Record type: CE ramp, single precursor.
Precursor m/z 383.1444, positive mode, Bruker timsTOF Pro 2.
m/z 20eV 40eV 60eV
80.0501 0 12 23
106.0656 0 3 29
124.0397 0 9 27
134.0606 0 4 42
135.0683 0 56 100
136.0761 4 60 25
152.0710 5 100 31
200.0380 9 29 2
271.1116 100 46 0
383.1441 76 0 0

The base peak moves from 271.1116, C12H19N2O3S+, at the lowest energy to 135.0683, C8H9NO+, at the highest.
1. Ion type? [M+H]+
2. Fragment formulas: 271.1116 C12H19N2O3S+, 200.0380 C8H10NO3S+, 152.0710 C8H10NO2+, 136.0761 C8H10NO+, 135.0683 C8H9NO+, 134.0606 C8H8NO+, 106.0656 C7H8N+
3. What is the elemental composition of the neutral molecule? C18H23FN2O4S
4. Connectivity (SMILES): CCN(CC)S(=O)(=O)c1ccc(=O)n(CCCOc2ccc(F)cc2)c1
5. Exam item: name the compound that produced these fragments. N,N-diethyl-1-[3-(4-fluorophenoxy)propyl]-6-oxo-1,6-dihydropyridine-3-sulfonamide
